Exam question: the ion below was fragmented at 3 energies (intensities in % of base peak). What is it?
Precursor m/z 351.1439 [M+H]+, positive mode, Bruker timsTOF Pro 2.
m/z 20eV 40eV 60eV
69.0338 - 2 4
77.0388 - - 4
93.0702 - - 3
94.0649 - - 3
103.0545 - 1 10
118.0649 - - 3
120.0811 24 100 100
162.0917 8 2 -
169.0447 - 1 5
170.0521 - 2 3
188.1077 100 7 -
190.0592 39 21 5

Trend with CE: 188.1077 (C12H14NO+) dominant early, 120.0811 (C8H10N+) dominant late.
Question: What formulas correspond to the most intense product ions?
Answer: 190.0592 C7H7F3N3+; 188.1077 C12H14NO+; 120.0811 C8H10N+
Question: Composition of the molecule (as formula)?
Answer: C17H17F3N4O
Question: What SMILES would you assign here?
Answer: CC(Nc1nccc(C(F)(F)F)n1)c1ccc(NC(=O)C2CC2)cc1
